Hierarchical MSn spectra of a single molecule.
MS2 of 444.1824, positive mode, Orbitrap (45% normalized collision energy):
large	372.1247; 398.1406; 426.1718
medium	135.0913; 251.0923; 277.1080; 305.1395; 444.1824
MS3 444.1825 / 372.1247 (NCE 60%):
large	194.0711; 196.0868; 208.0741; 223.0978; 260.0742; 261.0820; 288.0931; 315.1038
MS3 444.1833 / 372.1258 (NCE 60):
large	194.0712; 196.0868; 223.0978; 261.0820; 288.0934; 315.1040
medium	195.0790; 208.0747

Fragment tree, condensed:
C25H23FN5O2+, minus CH9FO2 gives C24H14N5+
C25H23FN5O2+, minus C4H8O gives C21H15FN5O+
adduct	[M+H]+
formula	C25H22FN5O2
smiles	O=C1Cc2cc(-c3c(-c4ccc(F)cc4)nn4c(N5CCC(O)CC5)nccc34)ccc2N1
